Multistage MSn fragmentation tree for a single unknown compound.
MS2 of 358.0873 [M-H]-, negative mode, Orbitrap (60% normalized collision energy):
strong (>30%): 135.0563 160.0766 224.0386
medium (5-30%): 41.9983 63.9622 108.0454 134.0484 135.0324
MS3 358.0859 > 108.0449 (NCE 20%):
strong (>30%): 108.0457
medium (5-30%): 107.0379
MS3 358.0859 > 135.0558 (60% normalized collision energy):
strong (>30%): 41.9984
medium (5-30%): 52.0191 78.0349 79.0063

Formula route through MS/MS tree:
C17H16N3O4S- -(C11H10N2O3S)-> C6H6NO-
C17H16N3O4S- -(C10H9NO3S)-> C7H7N2O-
- Formula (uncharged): C17H17N3O4S
- Top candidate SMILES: O=C1CCCN1c1ccc(S(=O)(=O)Nc2cnc3c(c2)CCO3)cc1
